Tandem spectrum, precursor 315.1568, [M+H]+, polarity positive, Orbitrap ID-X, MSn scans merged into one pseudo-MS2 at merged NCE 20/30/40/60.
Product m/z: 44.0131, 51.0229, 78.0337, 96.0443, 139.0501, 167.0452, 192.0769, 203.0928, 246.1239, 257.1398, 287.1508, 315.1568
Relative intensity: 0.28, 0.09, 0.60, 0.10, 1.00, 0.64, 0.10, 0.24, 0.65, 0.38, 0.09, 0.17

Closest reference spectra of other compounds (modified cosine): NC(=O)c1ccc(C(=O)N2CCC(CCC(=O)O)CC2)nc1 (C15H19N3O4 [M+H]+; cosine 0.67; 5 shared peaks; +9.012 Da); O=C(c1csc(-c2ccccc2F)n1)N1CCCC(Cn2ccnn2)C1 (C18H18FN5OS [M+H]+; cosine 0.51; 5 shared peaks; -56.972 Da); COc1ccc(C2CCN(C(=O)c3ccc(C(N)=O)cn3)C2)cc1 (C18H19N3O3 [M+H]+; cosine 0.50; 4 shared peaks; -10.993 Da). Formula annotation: C15H18N6O2. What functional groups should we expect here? amide, pyridine, piperidine. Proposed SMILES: NC(=O)c1ccc(C(=O)N2CCCC(Cn3ccnn3)C2)nc1.
